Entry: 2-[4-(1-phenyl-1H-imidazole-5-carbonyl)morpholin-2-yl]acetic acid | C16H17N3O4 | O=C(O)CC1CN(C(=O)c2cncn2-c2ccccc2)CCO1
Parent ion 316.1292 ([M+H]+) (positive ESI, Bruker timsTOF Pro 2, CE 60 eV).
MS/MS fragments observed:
70.029=0.04 "C3H4NO+"; 77.039=0.08 "C6H5+"; 85.029=0.03 "C4H5O2+"; 86.061=0.03 "C4H8NO+"; 88.039=0.05 "C3H6NO2+"; 89.039=0.12; 91.054=0.06; 94.040=0.08 "C4H4N3+"; 95.025=0.05 "C4H3N2O+"; 104.049=0.07; 116.050=1.00; 118.065=0.06; 128.049=0.05 "C9H6N+"; 130.064=0.02; 143.060=0.17 "C9H7N2+"; 144.068=0.07; 145.076=0.13 "C9H9N2+"; 157.076=0.06; 171.056=0.31 "C10H7N2O+"; 200.082=0.06 "C11H10N3O+"
